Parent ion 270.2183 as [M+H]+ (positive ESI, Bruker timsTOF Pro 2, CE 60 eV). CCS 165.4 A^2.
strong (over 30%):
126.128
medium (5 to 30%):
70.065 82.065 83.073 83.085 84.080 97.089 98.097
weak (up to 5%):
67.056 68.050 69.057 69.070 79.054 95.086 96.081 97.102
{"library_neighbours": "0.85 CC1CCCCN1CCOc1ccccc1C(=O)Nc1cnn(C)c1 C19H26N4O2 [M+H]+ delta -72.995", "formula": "C14H27N3O2", "fragments": "126.128 C8H16N+; 98.097 C6H12N+; 97.089 C6H11N+; 84.080 C5H10N+; 83.085 C6H11+; 83.073 C5H9N+; 82.065 C5H8N+; 70.065 C4H8N+", "diagnostic_ions": "84.080 = tetrahydropyridinium (piperidine type)", "smiles": "N(CC)(CC(=O)NC)C(=O)CN1CCCC(CC)C1"}
